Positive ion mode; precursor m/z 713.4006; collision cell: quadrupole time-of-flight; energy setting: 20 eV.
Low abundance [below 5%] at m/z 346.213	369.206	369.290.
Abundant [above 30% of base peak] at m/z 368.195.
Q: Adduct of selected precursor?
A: [2M+Na]+
Q: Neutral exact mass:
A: 345.2052
Q: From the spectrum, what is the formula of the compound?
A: C19H27N3O3
Q: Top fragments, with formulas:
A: 368.195 C19H27N3NaO3+
